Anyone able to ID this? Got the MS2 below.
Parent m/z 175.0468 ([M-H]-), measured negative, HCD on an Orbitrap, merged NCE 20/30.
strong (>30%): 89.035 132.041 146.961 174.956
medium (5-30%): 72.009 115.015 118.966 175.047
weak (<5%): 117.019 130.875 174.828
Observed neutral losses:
CHNO (isocyanic acid) to 132.041
What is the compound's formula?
C4H8N4O4
NP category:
Alkaloids / Pseudoalkaloids
Structure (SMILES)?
NC(=O)NC(NC(N)=O)C(=O)O
Name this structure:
Allantoic acid
